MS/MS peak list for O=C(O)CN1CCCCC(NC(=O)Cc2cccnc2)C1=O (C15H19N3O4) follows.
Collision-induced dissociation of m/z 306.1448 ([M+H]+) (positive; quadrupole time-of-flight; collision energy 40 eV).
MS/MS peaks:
# big peaks [>30%]
84.0821 [C5H10N+]	120.0453 [C7H6NO+]	142.0871 [C7H12NO2+]
# mid-size peaks [5-30%]
92.0505 [C6H6N+]	96.0821 [C6H10N+]	113.1084 [C6H13N2+]	114.0921 [C6H12NO+]	138.0557 [C7H8NO2+]	187.1089 [C8H15N2O3+]
# small peaks [<5%]
114.0556 [C5H8NO2+]	124.0768 [C7H10NO+]	137.0719 [C7H9N2O+]	169.0983 [C8H13N2O2+]	189.1027 [C11H13N2O+]
CCS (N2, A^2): 166.7
